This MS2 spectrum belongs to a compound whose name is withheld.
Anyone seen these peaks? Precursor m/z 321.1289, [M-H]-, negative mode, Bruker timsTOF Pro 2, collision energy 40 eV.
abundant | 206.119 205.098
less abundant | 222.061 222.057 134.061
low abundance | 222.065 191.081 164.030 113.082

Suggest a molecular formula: C16H22N2O3S
Structure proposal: CCCC(=O)N1CSCC1C(=O)NCc1cccc(OC)c1
Which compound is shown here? 3-butanoyl-N-[(3-methoxyphenyl)methyl]-1,3-thiazolidine-4-carboxamide
